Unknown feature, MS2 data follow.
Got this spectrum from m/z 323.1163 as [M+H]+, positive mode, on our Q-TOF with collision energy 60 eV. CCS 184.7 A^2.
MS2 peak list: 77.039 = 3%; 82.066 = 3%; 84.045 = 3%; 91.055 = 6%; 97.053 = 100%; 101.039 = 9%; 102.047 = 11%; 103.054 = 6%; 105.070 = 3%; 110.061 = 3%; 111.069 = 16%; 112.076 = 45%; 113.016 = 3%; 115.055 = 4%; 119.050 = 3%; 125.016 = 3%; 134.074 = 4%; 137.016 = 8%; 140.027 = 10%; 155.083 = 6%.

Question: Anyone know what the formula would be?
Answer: C16H19ClN2O3
Question: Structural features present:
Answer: amide; methoxy; benzene ring; aryl chloride
Question: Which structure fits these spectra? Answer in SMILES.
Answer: CCc1nc(C)c(C(=O)NC(COC)c2cccc(Cl)c2)o1
